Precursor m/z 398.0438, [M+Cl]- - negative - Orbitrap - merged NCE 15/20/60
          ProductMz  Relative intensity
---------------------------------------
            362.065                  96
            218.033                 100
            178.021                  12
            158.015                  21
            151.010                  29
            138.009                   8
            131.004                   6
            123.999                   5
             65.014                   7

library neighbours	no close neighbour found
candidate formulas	C16H9F4N5O (+0.2 ppm), C11H15F2N7OS2 (-1.0 ppm), C16H10ClN9 (-1.0 ppm), C14H14FN7S2 (+2.2 ppm), C15H13F4NO5 (+3.9 ppm); 59 CHNOPSFCl formulas within 5 ppm
formula	C16H9F4N5O
groups	amide; nitrile; benzene ring; pyrazole; pyrimidine
smiles	N#Cc1ccc(NC(=O)c2cc3nc(C(F)F)cc(C(F)F)n3n2)cc1
